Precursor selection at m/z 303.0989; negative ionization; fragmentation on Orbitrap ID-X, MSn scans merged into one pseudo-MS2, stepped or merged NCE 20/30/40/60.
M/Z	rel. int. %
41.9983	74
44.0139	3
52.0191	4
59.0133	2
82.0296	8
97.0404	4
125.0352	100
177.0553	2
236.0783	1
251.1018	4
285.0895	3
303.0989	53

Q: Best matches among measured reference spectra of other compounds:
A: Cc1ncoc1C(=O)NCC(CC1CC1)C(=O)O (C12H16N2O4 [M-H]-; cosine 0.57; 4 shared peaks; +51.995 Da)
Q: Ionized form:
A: [M-H]-
Q: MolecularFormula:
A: C15H16N2O5
Q: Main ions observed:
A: 125.0352 C5H5N2O2-; 82.0296 C4H4NO-; 41.9983 CNO-
Q: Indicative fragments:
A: 59.0133 = acetate or sugar cross-ring ion, 41.9983 = cyanate
Q: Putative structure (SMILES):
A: COc1cccc(C(CC(=O)O)NC(=O)c2ncoc2C)c1
